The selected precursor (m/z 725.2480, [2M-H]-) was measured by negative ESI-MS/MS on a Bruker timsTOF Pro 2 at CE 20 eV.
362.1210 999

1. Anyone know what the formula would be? C19H19F2NO4
2. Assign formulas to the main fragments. 362.1210 C19H18F2NO4-
